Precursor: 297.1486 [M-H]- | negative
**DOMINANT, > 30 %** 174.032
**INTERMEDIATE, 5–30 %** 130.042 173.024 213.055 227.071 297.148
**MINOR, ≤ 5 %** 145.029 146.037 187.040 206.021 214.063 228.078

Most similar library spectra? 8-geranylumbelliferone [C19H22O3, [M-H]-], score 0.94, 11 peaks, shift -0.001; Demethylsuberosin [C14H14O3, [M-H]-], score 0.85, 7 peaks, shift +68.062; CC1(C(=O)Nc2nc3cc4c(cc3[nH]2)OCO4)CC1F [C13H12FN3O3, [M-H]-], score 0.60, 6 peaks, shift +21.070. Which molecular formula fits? C19H22O3. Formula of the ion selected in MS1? C19H21O3-. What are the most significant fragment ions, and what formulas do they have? 227.071 C14H11O3-; 213.055 C13H9O3-; 174.032 C10H6O3-; 173.024 C10H5O3-; 130.042 C9H6O-. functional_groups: phenol, benzene ring, prenyl. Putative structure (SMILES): CC(C)=CCCC(C)=CCc1cc2ccc(=O)oc2cc1O. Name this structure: Ostruthin. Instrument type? Orbitrap ID-X. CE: 45% (normalized).
